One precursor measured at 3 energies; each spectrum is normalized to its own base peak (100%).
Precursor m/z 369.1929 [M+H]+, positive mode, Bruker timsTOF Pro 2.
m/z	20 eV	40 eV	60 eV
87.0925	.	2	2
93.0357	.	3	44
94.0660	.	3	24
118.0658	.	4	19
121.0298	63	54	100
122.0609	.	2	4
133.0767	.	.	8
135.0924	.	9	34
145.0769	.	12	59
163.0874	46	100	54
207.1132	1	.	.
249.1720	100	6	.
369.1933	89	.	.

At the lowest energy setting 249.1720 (C13H21N4O+) is the base peak; at the highest, 121.0298 (C7H5O2+) is.
1. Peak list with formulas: 249.1720 C13H21N4O+; 163.0874 C9H11N2O+; 145.0769 C9H9N2+; 135.0924 C8H11N2+; 121.0298 C7H5O2+; 118.0658 C8H8N+; 94.0660 C6H8N+; 93.0357 C6H5O+
2. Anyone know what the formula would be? C20H24N4O3
3. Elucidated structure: Cc1ncc(C(=O)N2CCN(C(=O)c3ccc(O)cc3)CC2)c(C(C)C)n1
